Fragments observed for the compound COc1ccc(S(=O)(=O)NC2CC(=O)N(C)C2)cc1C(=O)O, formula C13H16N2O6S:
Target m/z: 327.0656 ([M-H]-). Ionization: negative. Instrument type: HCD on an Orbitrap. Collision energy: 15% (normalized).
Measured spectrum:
Product m/z	intensity
64.970	0.04
79.981	0.06
156.012	0.08
177.033	0.81
186.022	1.00
253.065	0.95
283.075	0.77
327.065	0.05
